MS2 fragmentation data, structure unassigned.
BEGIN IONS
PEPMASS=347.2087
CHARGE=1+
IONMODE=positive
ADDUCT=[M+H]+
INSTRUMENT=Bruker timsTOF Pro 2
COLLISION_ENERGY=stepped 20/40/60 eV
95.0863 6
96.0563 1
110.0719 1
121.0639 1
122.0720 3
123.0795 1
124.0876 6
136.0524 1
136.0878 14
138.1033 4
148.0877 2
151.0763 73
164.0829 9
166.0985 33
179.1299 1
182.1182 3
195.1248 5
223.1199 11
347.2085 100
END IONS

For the [M+H]+ case the neutral comes to 347.2087 - 1.0073 = 346.2014 Da.
Formula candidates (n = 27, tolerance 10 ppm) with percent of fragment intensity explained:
C15H27FN4O4 -0.6 ppm, 100%
C11H26N10OS +0.7 ppm, 100%
C18H26N4O3 +2.7 ppm, 100%
Parsimony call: C18H26N4O3 (+2.7 ppm, RDBE 8) beats C15H27FN4O4, which covers the fragments equally but needs more heteroatom kinds.
My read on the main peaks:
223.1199 C10H15N4O2+, loss of C8H12O
166.0985 C8H12N3O+, loss of C10H15NO2
164.0829 C8H10N3O+, loss of C10H17NO2
151.0763 C9H11O2+, loss of C9H16N4O
136.0878 C7H10N3+, loss of C11H17NO3
This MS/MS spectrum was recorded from CCc1cc(C(=O)N(C)CC2OCCC2c2nc(C)n[nH]2)oc1CC, which has the formula C18H26N4O3.
